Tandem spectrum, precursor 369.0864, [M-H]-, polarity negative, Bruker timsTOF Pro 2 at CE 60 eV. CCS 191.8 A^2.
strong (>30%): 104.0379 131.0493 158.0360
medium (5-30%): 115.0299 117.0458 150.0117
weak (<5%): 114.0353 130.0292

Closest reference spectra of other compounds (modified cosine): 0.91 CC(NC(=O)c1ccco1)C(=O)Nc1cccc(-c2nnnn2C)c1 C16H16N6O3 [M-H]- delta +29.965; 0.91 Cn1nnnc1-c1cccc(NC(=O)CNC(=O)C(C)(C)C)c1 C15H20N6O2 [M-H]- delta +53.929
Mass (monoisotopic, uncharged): 370.0945
What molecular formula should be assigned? C17H15ClN6O2
Which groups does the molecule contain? amide, benzene ring, aryl chloride
Resolved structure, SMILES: c1c(NC(=O)CNC(=O)c2cccc(Cl)c2)cccc1-c1nnnn1C
